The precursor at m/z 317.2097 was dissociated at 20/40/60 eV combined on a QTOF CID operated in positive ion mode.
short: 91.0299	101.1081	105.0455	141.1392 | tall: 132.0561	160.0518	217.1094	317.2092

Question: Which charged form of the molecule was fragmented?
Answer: [M+H]+
Question: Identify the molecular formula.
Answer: C16H24N6O
Question: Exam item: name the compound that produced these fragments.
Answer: 3-methyl-N-[1-(4-methylpiperazin-1-yl)propan-2-yl]-3H-imidazo[4,5-b]pyridine-6-carboxamide
Question: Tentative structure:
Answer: CC(CN1CCN(C)CC1)NC(=O)c1cnc2c(c1)ncn2C
